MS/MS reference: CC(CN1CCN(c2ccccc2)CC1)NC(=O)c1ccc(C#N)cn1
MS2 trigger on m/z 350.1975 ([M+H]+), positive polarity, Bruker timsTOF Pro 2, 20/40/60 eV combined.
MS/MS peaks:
strong (>30%): 350.198 130.040 188.083
medium (5-30%): 103.029 163.123 131.025 120.081
weak (<5%): 170.072 132.081 104.050 98.097 203.155 160.100
Ion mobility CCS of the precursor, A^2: 194.0
